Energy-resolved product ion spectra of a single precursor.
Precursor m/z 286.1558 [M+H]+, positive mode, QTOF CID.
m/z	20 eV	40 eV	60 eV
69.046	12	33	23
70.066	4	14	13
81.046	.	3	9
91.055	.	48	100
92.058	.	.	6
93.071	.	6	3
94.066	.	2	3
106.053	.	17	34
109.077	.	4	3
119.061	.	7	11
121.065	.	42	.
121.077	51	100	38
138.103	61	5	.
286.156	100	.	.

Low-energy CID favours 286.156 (C16H20N3O2+), whereas high-energy CID favours 91.055 (C7H7+).
{"fragments": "138.103 C7H12N3+, 121.077 C7H9N2+, 121.065 C8H9O+, 119.061 C7H7N2+, 106.053 C6H6N2+, 91.055 C7H7+, 70.066 C4H8N+, 69.046 C3H5N2+", "formula": "C16H19N3O2", "smiles": "O(C)c1ccccc1CC(=O)N1CCCC1c1ncc[nH]1"}
